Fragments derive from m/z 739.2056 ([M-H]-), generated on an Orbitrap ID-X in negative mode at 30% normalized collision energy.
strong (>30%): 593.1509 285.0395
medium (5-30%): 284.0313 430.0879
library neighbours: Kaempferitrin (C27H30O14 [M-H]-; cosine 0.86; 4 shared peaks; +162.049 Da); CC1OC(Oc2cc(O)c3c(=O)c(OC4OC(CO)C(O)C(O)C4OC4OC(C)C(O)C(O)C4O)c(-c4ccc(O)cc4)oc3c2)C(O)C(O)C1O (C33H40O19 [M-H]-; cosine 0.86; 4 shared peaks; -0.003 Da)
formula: C33H40O19
rdbe: 14
class: Phenylpropanoids and polyketides > Flavonoids
smiles: CC1OC(OCC2OC(Oc3c(-c4ccc(O)cc4)oc4cc(OC5OC(C)C(O)C(O)C5O)cc(O)c4c3=O)C(O)C(O)C2O)C(O)C(O)C1O
name: Robinin
